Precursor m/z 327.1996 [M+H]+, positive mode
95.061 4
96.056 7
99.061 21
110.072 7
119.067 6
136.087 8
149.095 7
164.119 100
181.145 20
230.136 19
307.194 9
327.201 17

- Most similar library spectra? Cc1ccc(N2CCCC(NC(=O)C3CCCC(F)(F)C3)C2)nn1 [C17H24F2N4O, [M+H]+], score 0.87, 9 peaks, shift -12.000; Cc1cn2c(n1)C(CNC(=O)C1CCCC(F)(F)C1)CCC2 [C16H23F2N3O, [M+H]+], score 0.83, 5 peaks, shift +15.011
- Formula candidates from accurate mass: C16H24F2N4O (+1.6 ppm), C19H23FN4 (+5.1 ppm), C17H33Cl2F (-6.2 ppm), C15H26N4O4 (-9.4 ppm); 27 CHNOPSFCl formulas within 10 ppm
- Which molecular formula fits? C16H24F2N4O
- Major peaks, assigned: 307.194 C16H24FN4O+; 230.136 C12H18F2NO+; 181.145 C9H17N4+; 164.119 C9H14N3+; 99.061 C6H8F+
- Identity: 3,3-difluoro-N-[1-(1-methyl-1H-pyrazol-5-yl)piperidin-3-yl]cyclohexane-1-carboxamide
- Putative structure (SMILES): Cn1nccc1N1CCCC(NC(=O)C2CCCC(F)(F)C2)C1
- Instrument: Bruker timsTOF Pro 2
- Collision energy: 40 eV
- Collision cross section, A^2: 177.0
